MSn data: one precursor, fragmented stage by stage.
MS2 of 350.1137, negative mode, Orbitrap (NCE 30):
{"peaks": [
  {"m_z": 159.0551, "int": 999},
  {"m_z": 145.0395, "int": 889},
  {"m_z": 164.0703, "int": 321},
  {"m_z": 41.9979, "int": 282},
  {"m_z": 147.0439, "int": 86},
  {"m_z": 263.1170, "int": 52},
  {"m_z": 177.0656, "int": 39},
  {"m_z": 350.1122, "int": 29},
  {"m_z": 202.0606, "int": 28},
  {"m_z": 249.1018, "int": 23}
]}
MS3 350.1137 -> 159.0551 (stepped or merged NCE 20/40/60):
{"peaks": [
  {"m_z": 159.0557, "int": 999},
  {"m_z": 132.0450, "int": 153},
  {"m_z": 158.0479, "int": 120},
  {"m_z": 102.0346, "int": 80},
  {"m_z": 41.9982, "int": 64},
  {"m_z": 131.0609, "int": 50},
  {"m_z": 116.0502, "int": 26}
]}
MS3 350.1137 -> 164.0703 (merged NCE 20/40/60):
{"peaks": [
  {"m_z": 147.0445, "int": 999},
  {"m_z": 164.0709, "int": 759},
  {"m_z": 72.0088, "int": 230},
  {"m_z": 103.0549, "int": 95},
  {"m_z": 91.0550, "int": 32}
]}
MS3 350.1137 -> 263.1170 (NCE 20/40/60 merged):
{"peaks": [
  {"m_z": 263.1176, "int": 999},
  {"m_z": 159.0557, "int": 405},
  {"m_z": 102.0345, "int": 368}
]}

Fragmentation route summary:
C19H16N3O4- -(C10H9NO3)-> C9H7N2O-
Q: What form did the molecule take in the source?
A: [M-H]-
Q: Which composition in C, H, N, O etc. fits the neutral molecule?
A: C19H17N3O4
Q: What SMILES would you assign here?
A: O=C(Cn1cnc2ccccc2c1=O)NC(Cc1ccccc1)C(=O)O
